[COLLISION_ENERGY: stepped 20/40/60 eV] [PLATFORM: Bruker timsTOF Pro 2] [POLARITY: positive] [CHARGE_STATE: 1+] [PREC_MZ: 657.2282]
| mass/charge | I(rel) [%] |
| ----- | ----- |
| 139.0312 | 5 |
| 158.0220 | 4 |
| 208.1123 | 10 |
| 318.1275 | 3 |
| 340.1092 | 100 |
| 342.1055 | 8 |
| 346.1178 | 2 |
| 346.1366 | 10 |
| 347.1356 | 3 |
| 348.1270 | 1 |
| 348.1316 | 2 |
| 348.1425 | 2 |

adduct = [2M+Na]+
neutral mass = 317.1198
formula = C16H19N3O2S
fragments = 340.1092 C16H19N3NaO2S+; 158.0220 C7H5NNaO2+
name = 1-{2-[3-(4-methyl-1,3-thiazol-2-yl)piperidin-1-yl]-2-oxoethyl}-1,2-dihydropyridin-2-one
smiles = C1CCC(c2nc(C)cs2)CN1C(=O)Cn1ccccc1=O
